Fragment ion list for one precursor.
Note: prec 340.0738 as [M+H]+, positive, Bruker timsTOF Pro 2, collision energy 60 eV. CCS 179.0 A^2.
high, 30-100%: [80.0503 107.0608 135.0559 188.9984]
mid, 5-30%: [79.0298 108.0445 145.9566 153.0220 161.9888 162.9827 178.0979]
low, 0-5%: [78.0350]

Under [M+H]+, neutral M equals 340.0738 - 1.0073 = 339.0665 Da.
99 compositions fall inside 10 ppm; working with C14H15Cl2N5O (+3.4 ppm; RDBE 9).
Fragment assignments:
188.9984 C7H7Cl2N2+, loss of C7H9N3O
153.0220 C7H6ClN2+, loss of C7H10ClN3O
135.0559 C7H7N2O+, loss of C7H9Cl2N3
107.0608 C6H7N2+, loss of C8H9Cl2N3O
79.0298 C4H3N2+, loss of C10H13Cl2N3O
The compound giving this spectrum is N-{2-[(3,5-dichloropyridin-2-yl)amino]ethyl}-4-ethylpyrimidine-5-carboxamide, C14H15Cl2N5O, SMILES CCc1ncncc1C(=O)NCCNc1ncc(Cl)cc1Cl.
